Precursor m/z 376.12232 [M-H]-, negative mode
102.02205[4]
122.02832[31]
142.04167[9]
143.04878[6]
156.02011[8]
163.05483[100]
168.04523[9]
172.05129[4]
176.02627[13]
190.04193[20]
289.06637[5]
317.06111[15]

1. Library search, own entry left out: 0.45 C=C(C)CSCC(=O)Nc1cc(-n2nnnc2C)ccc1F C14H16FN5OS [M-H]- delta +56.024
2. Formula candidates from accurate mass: C20H16FN5O2 (+2.1 ppm), C14H23F4NO4S (+3.2 ppm), C12H21ClFN9S (-4.6 ppm); 51 CHNOPSFCl formulas within 5 ppm
3. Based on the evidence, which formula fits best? C20H16FN5O2
4. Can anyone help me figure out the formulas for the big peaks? 168.04523 C11H6NO-; 143.04878 C8H5N3-
5. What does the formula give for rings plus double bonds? 15
6. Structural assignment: N(C(=O)c1ccc(OC)c2ccccc12)c1ccc(F)c(-n2nnnc2C)c1
7. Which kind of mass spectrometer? Orbitrap ID-X
8. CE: NCE 60
